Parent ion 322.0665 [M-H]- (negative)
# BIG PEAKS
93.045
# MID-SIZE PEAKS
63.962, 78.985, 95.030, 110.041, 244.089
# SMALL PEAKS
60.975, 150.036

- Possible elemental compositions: C14H14FN3O3S (-0.7 ppm), C16H18ClNO2S (-2.8 ppm), C9H17F4N3OS2 (-3.5 ppm); 39 CHNOPSFCl formulas within 5 ppm
- Molecular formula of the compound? C14H14FN3O3S
- Tentative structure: CS(=O)(=O)N(CC(=O)Nc1cccnc1)c1cccc(F)c1
- Instrument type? Orbitrap ID-X
- Collision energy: NCE 60%
